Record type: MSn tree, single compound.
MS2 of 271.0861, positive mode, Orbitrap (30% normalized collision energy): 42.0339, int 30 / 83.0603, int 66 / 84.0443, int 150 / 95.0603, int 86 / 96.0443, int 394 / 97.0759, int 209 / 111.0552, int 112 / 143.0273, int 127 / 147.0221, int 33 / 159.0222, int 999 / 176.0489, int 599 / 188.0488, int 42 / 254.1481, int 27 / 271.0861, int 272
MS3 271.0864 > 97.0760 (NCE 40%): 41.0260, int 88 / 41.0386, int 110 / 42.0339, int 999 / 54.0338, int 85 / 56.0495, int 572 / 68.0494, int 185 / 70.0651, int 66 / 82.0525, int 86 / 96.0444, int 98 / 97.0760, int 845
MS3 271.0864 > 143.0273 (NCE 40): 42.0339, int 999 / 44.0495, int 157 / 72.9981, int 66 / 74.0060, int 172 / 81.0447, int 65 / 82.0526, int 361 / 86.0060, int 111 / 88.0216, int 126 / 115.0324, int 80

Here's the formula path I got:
C10H15N4O3S+ -(C5H6N2O3S)-> C5H9N2+
C10H15N4O3S+ -(C5H8N2O2)-> C5H7N2OS+
Q: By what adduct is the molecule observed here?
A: [M+H]+
Q: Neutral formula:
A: C10H14N4O3S
Q: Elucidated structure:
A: Cc1nn(C)cc1S(=O)(=O)NCc1ocnc1C
